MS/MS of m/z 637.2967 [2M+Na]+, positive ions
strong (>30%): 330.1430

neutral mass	307.1532
formula	C15H21N3O4
instrument	Bruker timsTOF Pro 2
collision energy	20 eV
ccs	249.2
